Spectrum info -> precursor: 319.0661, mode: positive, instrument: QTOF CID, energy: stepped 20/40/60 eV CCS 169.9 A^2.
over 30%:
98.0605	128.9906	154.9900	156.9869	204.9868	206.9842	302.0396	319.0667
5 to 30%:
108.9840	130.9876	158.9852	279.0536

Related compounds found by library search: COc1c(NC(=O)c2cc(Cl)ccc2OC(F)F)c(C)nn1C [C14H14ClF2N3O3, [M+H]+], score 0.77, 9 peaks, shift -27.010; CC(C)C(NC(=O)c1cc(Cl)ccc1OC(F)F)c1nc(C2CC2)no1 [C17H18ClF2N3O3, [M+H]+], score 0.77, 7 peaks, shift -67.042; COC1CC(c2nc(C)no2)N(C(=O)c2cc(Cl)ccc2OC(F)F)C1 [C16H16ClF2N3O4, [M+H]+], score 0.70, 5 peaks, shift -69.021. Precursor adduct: [M+H]+. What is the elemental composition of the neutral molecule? C13H13ClF2N2O3. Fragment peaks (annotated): 204.9868 C8H4ClF2O2+, 154.9900 C7H4ClO2+, 128.9906 C6H3ClF+. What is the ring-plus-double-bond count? 7. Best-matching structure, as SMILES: O=C1CCC(NC(=O)c2cc(Cl)ccc2OC(F)F)CN1.
